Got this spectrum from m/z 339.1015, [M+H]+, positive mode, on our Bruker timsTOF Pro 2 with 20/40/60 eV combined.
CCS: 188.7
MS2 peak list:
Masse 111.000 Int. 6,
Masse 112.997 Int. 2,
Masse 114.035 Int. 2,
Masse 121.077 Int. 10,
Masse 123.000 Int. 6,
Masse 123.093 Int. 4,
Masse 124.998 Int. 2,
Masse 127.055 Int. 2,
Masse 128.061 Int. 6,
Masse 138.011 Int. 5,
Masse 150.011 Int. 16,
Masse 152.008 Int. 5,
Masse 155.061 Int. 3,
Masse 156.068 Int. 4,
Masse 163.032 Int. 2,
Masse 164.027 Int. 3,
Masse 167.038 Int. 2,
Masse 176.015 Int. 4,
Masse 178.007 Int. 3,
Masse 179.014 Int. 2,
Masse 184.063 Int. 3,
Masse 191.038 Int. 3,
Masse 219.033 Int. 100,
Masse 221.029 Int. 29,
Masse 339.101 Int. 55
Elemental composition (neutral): C18H15ClN4O
Elucidated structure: Cc1nn(-c2ccc(Cl)cc2)cc1C(=O)N1CCc2cnccc21
What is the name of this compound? 1-(4-chlorophenyl)-3-methyl-4-{1H,2H,3H-pyrrolo[3,2-c]pyridine-1-carbonyl}-1H-pyrazole
